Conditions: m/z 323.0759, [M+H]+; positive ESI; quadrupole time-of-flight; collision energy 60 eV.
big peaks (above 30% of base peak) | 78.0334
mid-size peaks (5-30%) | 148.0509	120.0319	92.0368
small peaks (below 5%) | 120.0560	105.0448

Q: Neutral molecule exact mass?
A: 322.0678
Q: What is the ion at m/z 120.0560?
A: C6H6N3+
Q: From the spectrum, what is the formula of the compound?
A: C14H9F3N4O2
Q: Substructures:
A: amide; benzene ring; pyridine; aryl fluoride
Q: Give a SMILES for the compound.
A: O=C(Cn1nc2ccccn2c1=O)Nc1ccc(F)c(F)c1F
